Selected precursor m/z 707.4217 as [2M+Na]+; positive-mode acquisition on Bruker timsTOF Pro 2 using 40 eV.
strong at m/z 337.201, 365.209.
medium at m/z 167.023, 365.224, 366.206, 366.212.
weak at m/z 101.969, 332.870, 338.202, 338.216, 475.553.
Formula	C18H26N6O
Smiles	CC(C)(C)CCN1CCN(C(=O)c2ccccc2-n2cnnn2)CC1
